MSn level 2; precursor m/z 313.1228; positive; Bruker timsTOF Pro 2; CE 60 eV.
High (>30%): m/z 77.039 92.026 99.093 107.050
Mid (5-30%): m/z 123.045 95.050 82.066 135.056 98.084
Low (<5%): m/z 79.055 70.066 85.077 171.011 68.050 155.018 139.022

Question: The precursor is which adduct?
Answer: [M+H]+
Question: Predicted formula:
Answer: C14H20N2O4S
Question: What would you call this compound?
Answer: 1-[4-(4-methoxybenzenesulfonyl)-1,4-diazepan-1-yl]ethan-1-one
Question: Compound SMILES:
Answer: COc1ccc(S(=O)(=O)N2CCCN(C(C)=O)CC2)cc1
